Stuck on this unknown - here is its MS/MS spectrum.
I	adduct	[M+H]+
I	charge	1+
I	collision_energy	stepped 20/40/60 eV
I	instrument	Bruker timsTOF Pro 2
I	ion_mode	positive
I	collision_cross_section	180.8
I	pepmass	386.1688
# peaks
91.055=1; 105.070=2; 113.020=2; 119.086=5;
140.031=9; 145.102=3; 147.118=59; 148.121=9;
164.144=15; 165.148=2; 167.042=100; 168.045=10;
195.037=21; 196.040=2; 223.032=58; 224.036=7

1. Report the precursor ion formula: C21H22F2N3O2+
2. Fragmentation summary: 223.032 C10H5F2N2O2+; 195.037 C9H5F2N2O+; 167.042 C8H5F2N2+; 119.086 C9H11+
3. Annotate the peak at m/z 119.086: C9H11+
4. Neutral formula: C21H21F2N3O2
5. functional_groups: amide; benzene ring; aryl fluoride
6. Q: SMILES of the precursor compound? Cc1cc(C)c(CCNC(=O)Cn2c(=O)cnc3cc(F)c(F)cc32)c(C)c1
7. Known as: 2-(6,7-difluoro-2-oxo-1,2-dihydroquinoxalin-1-yl)-N-[2-(2,4,6-trimethylphenyl)ethyl]acetamide
